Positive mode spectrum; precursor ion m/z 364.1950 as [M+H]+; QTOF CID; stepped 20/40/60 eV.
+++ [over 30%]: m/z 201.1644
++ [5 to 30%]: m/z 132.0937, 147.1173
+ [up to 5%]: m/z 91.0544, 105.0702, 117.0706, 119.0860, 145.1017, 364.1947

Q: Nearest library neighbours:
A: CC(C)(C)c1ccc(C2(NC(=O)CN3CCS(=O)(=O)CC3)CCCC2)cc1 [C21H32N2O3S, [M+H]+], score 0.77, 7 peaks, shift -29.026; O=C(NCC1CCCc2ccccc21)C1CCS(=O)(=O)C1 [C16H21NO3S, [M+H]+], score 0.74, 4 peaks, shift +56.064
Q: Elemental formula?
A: C20H29NO3S
Q: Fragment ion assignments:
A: 201.1644 C15H21+, 147.1173 C11H15+, 145.1017 C11H13+, 132.0937 C10H12+, 119.0860 C9H11+
Q: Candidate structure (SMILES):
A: CC(C)(C)c1ccc(C2(C(=O)NC3CCS(=O)(=O)C3)CCCC2)cc1
